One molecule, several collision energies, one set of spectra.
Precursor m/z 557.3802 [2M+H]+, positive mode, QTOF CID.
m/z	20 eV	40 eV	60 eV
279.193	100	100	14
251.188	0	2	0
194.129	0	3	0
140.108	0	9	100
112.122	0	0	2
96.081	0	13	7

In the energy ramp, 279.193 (C13H23N6O+) starts as the base peak and 140.108 (C8H14NO+) ends as it.
- Identify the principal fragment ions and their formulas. 279.193 C13H23N6O+, 140.108 C8H14NO+, 96.081 C6H10N+
- Provide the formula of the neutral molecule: C13H22N6O
- Can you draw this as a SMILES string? CN1CCC(CC(=O)N2CCCC2c2nnn[nH]2)CC1
- What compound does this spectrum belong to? 2-(1-methylpiperidin-4-yl)-1-[2-(1H-1,2,3,4-tetrazol-5-yl)pyrrolidin-1-yl]ethan-1-one
